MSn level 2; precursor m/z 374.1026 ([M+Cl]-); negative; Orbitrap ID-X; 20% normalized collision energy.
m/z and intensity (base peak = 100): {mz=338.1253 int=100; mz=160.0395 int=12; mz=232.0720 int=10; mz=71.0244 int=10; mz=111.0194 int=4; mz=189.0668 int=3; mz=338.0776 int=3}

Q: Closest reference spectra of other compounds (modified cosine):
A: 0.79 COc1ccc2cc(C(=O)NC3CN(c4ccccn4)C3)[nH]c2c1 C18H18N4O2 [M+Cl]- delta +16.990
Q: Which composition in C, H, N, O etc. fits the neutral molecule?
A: C17H17N5O3
Q: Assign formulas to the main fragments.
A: 338.1253 C17H16N5O3-, 189.0668 C10H9N2O2-, 111.0194 C4H3N2O2-
Q: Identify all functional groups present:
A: amide, benzene ring
Q: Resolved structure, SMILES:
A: Cn1cccc1-c1noc(CNC(=O)CNC(=O)c2ccccc2)n1
